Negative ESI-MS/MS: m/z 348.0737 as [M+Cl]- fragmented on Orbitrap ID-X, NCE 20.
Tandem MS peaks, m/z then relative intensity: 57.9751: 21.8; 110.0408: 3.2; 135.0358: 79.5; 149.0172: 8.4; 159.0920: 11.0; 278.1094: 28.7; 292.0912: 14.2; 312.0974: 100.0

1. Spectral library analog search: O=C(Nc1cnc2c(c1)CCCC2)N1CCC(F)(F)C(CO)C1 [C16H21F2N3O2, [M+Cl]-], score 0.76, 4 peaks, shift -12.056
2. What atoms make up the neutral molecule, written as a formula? C17H16FN3S
3. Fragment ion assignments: 312.0974 C17H15FN3S-, 292.0912 C17H14N3S-, 159.0920 C10H11N2-, 149.0172 C7H5N2S-, 57.9751 CNS-
4. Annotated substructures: aniline nitrogen; benzene ring; indole; aryl fluoride
5. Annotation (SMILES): C(=S)(NCCc1c[nH]c2ccccc12)Nc1ccccc1F
